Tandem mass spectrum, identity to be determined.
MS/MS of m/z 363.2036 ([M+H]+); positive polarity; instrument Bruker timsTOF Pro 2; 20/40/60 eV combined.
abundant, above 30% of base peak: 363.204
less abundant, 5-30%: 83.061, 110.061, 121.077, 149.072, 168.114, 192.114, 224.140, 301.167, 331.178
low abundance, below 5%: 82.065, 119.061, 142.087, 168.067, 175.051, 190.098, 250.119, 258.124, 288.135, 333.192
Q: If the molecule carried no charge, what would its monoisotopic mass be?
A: 362.1954
Q: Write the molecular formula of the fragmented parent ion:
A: C18H27N4O4+
Q: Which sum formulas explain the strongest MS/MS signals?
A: 331.178 C17H23N4O3+, 301.167 C16H21N4O2+, 224.140 C11H18N3O2+, 192.114 C10H14N3O+, 149.072 C8H9N2O+, 121.077 C7H9N2+, 110.061 C6H8NO+, 83.061 C4H7N2+
Q: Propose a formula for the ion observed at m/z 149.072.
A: C8H9N2O+
Q: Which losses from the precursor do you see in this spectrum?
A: CH4O (methanol) to 331.178
Q: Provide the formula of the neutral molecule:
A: C18H26N4O4
Q: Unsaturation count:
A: 8
Q: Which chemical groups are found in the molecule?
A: amide, lactam, methoxy, imidazole
Q: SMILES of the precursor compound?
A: COCCN1C(=O)CC(C(=O)NCC2=CCCOC2)C1c1nccn1C
